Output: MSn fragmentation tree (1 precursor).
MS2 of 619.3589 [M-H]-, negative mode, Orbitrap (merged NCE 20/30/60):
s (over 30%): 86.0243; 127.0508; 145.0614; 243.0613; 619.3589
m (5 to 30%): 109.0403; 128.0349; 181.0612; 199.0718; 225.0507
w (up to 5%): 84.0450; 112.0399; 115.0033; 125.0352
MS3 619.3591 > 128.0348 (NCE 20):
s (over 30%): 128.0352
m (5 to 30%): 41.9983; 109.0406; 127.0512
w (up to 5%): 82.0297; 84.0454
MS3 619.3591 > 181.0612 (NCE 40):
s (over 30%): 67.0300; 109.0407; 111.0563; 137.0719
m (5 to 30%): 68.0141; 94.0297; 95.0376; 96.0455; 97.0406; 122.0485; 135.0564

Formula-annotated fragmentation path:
C33H51N2O9- -(C28H45NO6)-> C5H6NO3-
C33H51N2O9- -(C25H42O6)-> C8H9N2O3-
FORMULA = C33H52N2O9
SMILES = CC(CCC(=O)O)C1CCC2C3CCC4CC(OC(=O)C(CC(=O)O)NC(=O)CCC(N)C(=O)O)CCC4(C)C3CCC12C
NAME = GSTO-IN-2
